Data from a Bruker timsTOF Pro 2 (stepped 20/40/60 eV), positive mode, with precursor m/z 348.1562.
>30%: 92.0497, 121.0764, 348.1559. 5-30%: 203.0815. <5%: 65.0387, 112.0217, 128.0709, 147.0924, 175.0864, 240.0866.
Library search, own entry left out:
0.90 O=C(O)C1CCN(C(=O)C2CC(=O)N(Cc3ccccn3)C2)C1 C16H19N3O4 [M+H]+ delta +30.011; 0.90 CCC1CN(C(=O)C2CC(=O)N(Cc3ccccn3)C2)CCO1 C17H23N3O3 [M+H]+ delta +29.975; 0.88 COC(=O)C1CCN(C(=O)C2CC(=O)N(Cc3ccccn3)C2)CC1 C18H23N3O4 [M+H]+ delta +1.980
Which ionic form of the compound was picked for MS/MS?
[M+H]+
Which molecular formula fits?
C17H21N3O5
Fragment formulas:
240.0866 C11H14NO5+; 203.0815 C11H11N2O2+; 121.0764 C7H9N2+; 92.0497 C6H6N+
Inferred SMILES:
C1(CC(=O)O)CN(C(=O)C2CC(=O)N(Cc3ccccn3)C2)CCO1
Best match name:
2-(4-{5-oxo-1-[(pyridin-2-yl)methyl]pyrrolidine-3-carbonyl}morpholin-2-yl)acetic acid
